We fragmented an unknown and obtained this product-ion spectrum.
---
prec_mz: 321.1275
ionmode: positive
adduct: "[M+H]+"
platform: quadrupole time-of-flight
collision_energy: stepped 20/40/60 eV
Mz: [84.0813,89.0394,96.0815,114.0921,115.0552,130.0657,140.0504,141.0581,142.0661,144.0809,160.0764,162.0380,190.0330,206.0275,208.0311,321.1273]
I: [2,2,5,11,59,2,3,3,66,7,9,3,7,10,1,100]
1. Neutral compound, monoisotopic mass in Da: 320.1195
2. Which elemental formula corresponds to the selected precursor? C16H21N2O3S+
3. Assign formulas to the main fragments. 206.0275 C10H8NO2S+; 190.0330 C10H8NOS+; 144.0809 C10H10N+; 142.0661 C10H8N+; 140.0504 C10H6N+; 114.0921 C6H12NO+; 96.0815 C6H10N+
4. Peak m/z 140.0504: C10H6N+
5. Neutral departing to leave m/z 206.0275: C6H13NO
6. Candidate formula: C16H20N2O3S
7. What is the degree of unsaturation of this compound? 8
8. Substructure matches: alcohol; sulfonamide; benzene ring; pyridine; pyrrolidine
9. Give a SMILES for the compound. Cc1cnc2c(S(=O)(=O)N3CC(C)C(CO)C3)cccc2c1
